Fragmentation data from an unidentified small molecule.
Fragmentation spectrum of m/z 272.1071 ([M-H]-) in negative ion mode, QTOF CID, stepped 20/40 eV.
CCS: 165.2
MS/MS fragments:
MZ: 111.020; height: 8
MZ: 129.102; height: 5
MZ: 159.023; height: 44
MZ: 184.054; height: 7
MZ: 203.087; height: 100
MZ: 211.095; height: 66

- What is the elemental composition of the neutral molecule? C11H19N3O3S
- 2D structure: CC(C)C(=O)NCCNC(=O)CN1CSCC1=O
- Which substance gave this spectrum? 2-methyl-N-{2-[2-(4-oxo-1,3-thiazolidin-3-yl)acetamido]ethyl}propanamide
